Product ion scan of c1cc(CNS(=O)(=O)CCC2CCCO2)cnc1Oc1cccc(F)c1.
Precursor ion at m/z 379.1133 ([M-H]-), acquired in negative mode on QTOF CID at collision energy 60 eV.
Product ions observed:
peaks = [
    (111.0257, 100, "C6H4FO-"),
    (63.9631, 15, "O2S-"),
    (188.0529, 9),
    (64.9711, 7, "HO2S-"),
    (119.0250, 4, "C6H3N2O-"),
    (91.0196, 3)
]
Ion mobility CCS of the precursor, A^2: 198.5
